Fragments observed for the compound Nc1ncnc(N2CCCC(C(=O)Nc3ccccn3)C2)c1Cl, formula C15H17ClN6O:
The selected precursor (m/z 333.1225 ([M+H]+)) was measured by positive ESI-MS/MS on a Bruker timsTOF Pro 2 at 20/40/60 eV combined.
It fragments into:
[
(239.070, 100) = C10H12ClN4O+,
(333.123, 29) = C15H18ClN6O+,
(146.012, 27),
(211.075, 19) = C9H12ClN4+,
(157.028, 15) = C5H6ClN4+,
(183.044, 13) = C7H8ClN4+
]
CCS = 174.2
